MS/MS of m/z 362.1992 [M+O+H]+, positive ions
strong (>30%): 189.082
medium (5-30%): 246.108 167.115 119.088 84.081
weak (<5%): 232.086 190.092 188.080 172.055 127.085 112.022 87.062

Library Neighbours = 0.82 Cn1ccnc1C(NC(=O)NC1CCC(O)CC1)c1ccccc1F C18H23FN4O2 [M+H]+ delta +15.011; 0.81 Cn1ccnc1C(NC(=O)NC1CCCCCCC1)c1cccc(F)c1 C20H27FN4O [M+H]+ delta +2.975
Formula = C18H24FN5O
Fragments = 189.082 C11H10FN2+; 172.055 C11H7FN+; 84.081 C5H10N+
Smiles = C1CCN(C(=O)NC(c2ccccc2F)c2nccn2C)CCN1C
Instrument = Bruker timsTOF Pro 2
Collision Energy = 40 eV
Ccs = 179.7
